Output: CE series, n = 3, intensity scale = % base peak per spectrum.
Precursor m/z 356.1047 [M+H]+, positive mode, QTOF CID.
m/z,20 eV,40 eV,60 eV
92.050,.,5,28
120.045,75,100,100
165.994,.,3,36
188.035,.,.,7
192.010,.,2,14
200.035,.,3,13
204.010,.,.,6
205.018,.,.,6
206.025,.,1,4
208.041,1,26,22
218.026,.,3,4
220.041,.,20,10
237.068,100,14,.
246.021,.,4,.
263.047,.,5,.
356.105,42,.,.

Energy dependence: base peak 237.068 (C9H12F3N2S+) at low CE -> 120.045 (C7H6NO+) at high CE.
Q: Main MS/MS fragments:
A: 237.068 C9H12F3N2S+; 220.041 C9H9F3NS+; 208.041 C8H9F3NS+; 192.010 C7H5F3NS+; 165.994 C5H3F3NS+; 120.045 C7H6NO+
Q: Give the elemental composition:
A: C16H16F3N3OS
Q: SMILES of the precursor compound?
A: O=C(Cc1ccncc1)N1CCCC(c2nc(C(F)(F)F)cs2)C1
